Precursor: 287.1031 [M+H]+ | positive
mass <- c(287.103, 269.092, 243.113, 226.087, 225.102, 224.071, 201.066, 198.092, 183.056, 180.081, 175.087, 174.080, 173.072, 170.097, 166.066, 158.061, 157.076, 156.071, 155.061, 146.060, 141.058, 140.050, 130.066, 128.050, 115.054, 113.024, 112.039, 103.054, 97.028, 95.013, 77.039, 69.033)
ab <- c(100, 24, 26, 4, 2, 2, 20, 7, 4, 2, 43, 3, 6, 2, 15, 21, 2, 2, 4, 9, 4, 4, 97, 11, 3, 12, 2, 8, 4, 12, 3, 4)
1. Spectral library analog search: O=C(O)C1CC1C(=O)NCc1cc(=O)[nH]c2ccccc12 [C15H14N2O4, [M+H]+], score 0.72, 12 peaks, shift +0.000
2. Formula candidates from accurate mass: C15H14N2O4 (+1.6 ppm), C9H20Cl2N4O2 (-1.8 ppm), C13H16F2N2OS (+2.4 ppm), C7H19ClN6O2S (-7.2 ppm); 40 CHNOPSFCl formulas within 10 ppm
3. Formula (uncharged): C15H14N2O4
4. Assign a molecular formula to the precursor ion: C15H15N2O4+
5. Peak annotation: 243.113 C14H15N2O2+, 175.087 C10H11N2O+, 130.066 C9H8N+
6. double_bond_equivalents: 10
7. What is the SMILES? O=C(O)C1(C(=O)NCc2cc(=O)[nH]c3ccccc23)CC1
8. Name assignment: 1-{[(2-oxo-1,2-dihydroquinolin-4-yl)methyl]carbamoyl}cyclopropane-1-carboxylic acid
9. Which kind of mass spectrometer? Bruker timsTOF Pro 2
10. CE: 20/40/60 eV combined
11. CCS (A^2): 166.9
